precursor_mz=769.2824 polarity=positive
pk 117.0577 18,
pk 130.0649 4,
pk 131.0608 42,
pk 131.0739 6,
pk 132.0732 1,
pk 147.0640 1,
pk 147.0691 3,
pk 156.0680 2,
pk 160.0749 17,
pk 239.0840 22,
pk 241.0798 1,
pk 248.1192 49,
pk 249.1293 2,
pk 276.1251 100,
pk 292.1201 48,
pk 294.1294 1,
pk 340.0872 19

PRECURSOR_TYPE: [2M+H]+
Best-fit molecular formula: C18H20N6O2S
Which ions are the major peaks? 276.1251 C16H14N5+; 239.0840 C11H15N2O2S+; 131.0739 C9H9N+; 130.0649 C9H8N+; 117.0577 C8H7N+
Structure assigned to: N,N-dimethyl-1-[(1-phenyl-1H-1,2,3,4-tetrazol-5-yl)methyl]-2,3-dihydro-1H-indole-5-sulfonamide
Assigned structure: c1c(S(=O)(=O)N(C)C)ccc2c1CCN2Cc1nnnn1-c1ccccc1
Instrument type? Bruker timsTOF Pro 2
Energy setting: 60 eV
CCS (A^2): 263.3
